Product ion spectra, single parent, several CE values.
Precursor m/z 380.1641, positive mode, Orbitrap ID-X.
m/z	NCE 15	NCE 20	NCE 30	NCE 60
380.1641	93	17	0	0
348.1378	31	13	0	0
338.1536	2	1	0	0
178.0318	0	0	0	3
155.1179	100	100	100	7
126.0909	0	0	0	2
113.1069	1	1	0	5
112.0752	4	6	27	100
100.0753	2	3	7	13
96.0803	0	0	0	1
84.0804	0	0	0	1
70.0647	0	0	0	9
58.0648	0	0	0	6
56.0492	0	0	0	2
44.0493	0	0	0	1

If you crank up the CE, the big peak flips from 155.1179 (C8H15N2O+) to 112.0752 (C6H10NO+).
{"adduct": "[M+H]+", "fragments": "348.1378 C17H22N3O3S+; 155.1179 C8H15N2O+; 112.0752 C6H10NO+; 100.0753 C5H10NO+", "formula": "C18H25N3O4S", "name": "methyl 2-{[(4-acetyl-1,4-diazepan-1-yl)acetyl]amino}-5,6-dihydro-4H-cyclopenta[b]thiophene-3-carboxylate", "smiles": "COC(=O)c1c(NC(=O)CN2CCCN(C(C)=O)CC2)sc2c1CCC2"}
